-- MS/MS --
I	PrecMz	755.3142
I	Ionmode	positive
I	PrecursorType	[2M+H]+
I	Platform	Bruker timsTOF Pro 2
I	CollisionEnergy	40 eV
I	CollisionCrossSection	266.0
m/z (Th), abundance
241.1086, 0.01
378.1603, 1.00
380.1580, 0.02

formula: C17H23N5O3S
smiles: C1(n2cnnc2CNS(=O)(=O)c2ccc(C(=O)N(CC)CC)cc2)CC1
